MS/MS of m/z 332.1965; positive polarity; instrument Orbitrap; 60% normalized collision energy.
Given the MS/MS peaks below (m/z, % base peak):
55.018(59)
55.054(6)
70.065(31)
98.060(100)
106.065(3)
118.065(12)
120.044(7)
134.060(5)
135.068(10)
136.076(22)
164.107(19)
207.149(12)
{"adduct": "[M+H]+", "neutral_mass": "331.1896", "precursor_ion": "C18H26N3O3+", "formula": "C18H25N3O3", "groups": "amide; lactam; aniline nitrogen; benzene ring; piperazine", "smiles": "CCOc1ccccc1N1CCN(C(=O)C2CCCC(=O)N2)CC1"}
